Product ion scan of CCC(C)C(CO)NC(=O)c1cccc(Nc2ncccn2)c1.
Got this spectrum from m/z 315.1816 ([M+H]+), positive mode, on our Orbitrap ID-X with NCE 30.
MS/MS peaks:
55.0543; 0.029 <C4H7+> / 83.0855; 0.053 <C6H11+> / 100.1121; 0.044 <C6H14N+> / 170.0713; 0.093 <C10H8N3+> / 198.0660; 1.000 <C11H8N3O+> / 216.0768; 0.062
